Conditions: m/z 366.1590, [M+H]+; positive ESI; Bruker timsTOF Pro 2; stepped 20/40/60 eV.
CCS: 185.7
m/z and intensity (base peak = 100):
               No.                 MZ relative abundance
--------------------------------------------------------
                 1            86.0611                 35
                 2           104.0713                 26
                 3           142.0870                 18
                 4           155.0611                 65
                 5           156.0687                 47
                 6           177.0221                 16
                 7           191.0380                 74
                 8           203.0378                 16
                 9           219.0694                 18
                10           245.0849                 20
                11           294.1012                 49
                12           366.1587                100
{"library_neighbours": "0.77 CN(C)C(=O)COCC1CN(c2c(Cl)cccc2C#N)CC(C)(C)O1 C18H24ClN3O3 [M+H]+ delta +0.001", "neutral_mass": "365.1506", "candidate_formulas": "C13H27ClF3N3OS (+0.5 ppm), C17H29Cl2NO3 (-2.0 ppm), C24H19N3O (-3.0 ppm), C18H24ClN3O3 (+3.0 ppm), C15H25ClF5NO (-7.6 ppm); 70 CHNOPSFCl formulas within 10 ppm", "formula": "C18H24ClN3O3", "smiles": "CN(C)C(=O)COCC1CN(c2ccc(C#N)c(Cl)c2)CC(C)(C)O1"}
